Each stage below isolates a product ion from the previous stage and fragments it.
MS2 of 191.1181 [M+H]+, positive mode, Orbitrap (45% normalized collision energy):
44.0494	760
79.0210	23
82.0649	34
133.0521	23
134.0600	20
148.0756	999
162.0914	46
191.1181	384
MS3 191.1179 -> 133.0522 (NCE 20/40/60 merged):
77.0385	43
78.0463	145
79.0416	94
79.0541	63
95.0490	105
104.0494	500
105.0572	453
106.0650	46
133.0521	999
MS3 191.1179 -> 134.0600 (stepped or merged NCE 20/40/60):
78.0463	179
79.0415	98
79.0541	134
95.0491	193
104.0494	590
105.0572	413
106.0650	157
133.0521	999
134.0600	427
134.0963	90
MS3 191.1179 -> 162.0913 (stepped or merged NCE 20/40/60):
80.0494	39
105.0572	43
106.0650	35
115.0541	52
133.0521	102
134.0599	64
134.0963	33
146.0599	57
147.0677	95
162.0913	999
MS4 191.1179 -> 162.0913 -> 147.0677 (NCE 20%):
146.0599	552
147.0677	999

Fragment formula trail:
C11H15N2O+ -(C3H8N)-> C8H7NO+
C11H15N2O+ -(C3H7N)-> C8H8NO+
C11H15N2O+ -(CH3N)-> C10H12NO+ -(CH3)-> C9H9NO+
1. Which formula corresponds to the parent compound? C11H14N2O
2. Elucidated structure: O=c1cccc2n1CC1CNCC2C1
3. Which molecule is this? Cytisine
